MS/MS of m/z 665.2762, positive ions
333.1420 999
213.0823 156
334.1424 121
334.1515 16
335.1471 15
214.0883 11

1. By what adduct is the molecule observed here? [2M+H]+
2. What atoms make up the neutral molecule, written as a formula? C18H18F2N2O2
3. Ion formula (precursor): C36H37F4N4O4+
4. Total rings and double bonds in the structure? 10
5. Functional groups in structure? lactam; alcohol; secondary amine; benzene ring; aryl fluoride
6. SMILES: c1(N2CCC(NC(CO)c3ccccc3)C2=O)c(F)cccc1F
7. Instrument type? Bruker timsTOF Pro 2
8. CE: 20 eV
9. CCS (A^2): 244.8
